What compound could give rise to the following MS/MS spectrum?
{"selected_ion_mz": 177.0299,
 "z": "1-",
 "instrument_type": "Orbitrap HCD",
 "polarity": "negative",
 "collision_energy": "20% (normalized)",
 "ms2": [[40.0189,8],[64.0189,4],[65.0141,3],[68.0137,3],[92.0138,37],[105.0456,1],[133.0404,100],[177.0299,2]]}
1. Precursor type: [M-H]-
2. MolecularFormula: C8H6N2O3
3. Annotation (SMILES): O=C(O)c1cc(-c2ccco2)[nH]n1
